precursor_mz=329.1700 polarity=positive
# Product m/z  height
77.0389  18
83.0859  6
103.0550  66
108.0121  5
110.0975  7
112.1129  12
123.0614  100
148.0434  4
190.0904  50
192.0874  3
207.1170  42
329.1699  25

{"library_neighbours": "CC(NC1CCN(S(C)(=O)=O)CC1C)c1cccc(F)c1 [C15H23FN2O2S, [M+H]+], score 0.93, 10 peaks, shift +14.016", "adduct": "[M+H]+", "formula": "C16H25FN2O2S", "smiles": "S(C)(=O)(=O)N1CCC(NC(C)c2cccc(F)c2)C(CC)C1", "instrument": "Bruker timsTOF Pro 2", "collision_energy": "20/40/60 eV combined", "ccs": "171.0"}
